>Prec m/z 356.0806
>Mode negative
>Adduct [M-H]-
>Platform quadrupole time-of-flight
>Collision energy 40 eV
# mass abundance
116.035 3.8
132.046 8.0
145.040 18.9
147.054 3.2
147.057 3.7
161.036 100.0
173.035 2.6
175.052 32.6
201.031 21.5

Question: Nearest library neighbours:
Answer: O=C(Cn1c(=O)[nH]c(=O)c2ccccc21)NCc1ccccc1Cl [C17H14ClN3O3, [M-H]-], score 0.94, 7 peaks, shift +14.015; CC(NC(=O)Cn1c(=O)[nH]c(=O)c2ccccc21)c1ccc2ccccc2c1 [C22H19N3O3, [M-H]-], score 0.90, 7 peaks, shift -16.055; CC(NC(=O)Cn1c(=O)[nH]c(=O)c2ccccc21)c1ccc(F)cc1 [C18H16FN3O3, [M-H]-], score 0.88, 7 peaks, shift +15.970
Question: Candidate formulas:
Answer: C18H16ClN3O3 (-0.4 ppm), C15H17ClFN3O4 (-3.6 ppm), C12H18ClF2N3O5 (-6.8 ppm), C14H20ClN5S2 (+8.4 ppm), C15H20ClN3O3S (-9.8 ppm); 99 CHNOPSFCl formulas within 10 ppm
Question: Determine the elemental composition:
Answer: C18H16ClN3O3
Question: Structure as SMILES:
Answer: CC(NC(=O)Cn1c(=O)[nH]c(=O)c2ccccc21)c1ccccc1Cl
